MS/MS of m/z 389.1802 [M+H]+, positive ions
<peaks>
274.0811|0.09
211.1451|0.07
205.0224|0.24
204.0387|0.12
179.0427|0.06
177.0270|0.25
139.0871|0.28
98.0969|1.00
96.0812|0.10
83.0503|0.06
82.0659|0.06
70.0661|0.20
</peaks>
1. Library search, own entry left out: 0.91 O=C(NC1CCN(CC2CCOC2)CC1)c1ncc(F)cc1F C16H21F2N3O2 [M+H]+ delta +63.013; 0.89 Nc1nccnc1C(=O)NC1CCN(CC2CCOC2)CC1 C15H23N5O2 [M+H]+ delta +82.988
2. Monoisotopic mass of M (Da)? 388.1722
3. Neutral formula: C17H23F3N4O3
4. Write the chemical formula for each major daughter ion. 205.0224 C7H4F3N2O2+, 177.0270 C6H4F3N2O+, 139.0871 C7H11N2O+, 98.0969 C6H12N+, 70.0661 C4H8N+
5. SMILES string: O=C(NC1CCN(CC2CCOC2)CC1)c1ccc(OCC(F)(F)F)nn1
6. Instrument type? Bruker timsTOF Pro 2
7. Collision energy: 60 eV
8. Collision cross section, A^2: 195.1
